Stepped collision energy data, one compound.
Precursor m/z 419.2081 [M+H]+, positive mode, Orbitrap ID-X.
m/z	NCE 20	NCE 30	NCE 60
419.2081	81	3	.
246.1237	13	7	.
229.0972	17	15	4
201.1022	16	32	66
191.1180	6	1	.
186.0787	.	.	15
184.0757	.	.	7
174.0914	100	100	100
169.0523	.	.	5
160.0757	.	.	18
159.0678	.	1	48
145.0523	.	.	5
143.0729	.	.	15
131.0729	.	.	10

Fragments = 246.1237 C13H16N3O2+; 229.0972 C13H13N2O2+; 201.1022 C12H13N2O+; 186.0787 C11H10N2O+; 174.0914 C11H12NO+; 160.0757 C10H10NO+; 159.0678 C10H9NO+; 143.0729 C10H9N+
Formula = C24H26N4O3
Smiles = COc1ccc(-c2n[nH]c(C)c2CC(=O)NCCc2c[nH]c3ccc(OC)cc23)cc1
